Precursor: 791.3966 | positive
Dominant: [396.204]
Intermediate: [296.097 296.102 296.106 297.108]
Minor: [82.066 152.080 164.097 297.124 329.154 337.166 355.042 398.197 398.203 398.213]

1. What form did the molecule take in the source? [2M+H]+
2. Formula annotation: C21H25N5O3
3. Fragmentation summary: 396.204 C21H26N5O3+, 296.102 C16H14N3O3+
4. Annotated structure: COc1ccc(Cn2ncc3cc(C(=O)N(C)C4CCNC4)cnc32)c(OC)c1
5. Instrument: Bruker timsTOF Pro 2
6. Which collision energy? stepped 20/40/60 eV
7. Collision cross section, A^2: 284.4
